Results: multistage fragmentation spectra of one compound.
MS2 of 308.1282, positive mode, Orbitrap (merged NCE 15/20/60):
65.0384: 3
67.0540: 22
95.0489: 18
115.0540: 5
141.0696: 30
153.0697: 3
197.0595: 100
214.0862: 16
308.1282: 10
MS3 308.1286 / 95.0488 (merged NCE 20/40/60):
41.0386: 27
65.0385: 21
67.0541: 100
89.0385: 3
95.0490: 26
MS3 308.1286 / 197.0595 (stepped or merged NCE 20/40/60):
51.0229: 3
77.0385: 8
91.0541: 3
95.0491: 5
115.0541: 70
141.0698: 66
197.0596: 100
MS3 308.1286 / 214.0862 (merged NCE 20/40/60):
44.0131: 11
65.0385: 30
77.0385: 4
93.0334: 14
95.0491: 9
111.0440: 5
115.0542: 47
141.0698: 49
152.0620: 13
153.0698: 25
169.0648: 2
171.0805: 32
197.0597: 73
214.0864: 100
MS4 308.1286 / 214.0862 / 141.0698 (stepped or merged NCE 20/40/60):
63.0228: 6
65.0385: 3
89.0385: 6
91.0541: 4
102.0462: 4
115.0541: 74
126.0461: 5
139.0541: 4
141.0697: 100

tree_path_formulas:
C19H18NO3+, minus C13H11NO2 gives C6H7O+
C19H18NO3+, minus C6H9NO gives C13H9O2+
C19H18NO3+, minus C6H6O gives C13H12NO2+, minus C2H3NO2 gives C11H9+
adduct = [M+H]+
formula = C19H17NO3
smiles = O=C(NCCc1ccoc1)c1ccc(Oc2ccccc2)cc1
